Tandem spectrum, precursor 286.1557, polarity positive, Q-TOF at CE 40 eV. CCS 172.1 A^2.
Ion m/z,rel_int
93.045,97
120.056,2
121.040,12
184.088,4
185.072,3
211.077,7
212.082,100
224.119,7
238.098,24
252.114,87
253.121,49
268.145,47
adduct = [M+H]+
formula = C16H19N3O2
smiles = Cc1cnc(C(=O)Nc2cc(C(C)(C)C)ccc2O)cn1
